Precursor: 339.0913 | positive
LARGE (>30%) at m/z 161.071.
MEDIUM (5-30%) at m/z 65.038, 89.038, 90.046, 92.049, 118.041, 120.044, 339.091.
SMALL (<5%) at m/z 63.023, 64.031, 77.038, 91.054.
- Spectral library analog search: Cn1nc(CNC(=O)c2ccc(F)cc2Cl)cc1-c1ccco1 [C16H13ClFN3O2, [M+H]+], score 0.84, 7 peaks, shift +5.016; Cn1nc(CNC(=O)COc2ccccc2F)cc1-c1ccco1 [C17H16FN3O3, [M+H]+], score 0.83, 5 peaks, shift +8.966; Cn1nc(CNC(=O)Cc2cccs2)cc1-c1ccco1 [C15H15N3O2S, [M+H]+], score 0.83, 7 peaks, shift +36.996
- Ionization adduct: [M+H]+
- Which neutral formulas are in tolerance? C18H20Cl2O2 (0.0 ppm), C17H14N4O2S (+0.8 ppm), C14H12F2N4O4 (+4.0 ppm); 49 CHNOPSFCl formulas within 5 ppm
- Formula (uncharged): C17H14N4O2S
- Fragment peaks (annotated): 161.071 C9H9N2O+; 77.038 C6H5+
- What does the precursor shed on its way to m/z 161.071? C8H6N2OS
- Any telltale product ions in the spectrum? 77.038 = phenyl
- Best-matching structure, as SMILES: Cn1nc(CNC(=O)c2nc3ccccc3s2)cc1-c1ccco1
- Instrument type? Orbitrap ID-X, MSn scans merged into one pseudo-MS2
- CE: NCE 15/20/30/40/60 merged
